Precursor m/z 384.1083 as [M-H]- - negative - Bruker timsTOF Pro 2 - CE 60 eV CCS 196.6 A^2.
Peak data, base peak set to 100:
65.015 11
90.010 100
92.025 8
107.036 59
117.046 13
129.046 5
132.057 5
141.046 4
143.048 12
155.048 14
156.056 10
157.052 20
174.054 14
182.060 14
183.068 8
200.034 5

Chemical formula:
C19H14F3N5O
SMILES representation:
Cc1cc(NC(=O)c2ccc(-n3ncc(C#N)c3N)cc2)cc(C(F)(F)F)c1
Compound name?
4-(5-amino-4-cyano-1H-pyrazol-1-yl)-N-[3-methyl-5-(trifluoromethyl)phenyl]benzamide
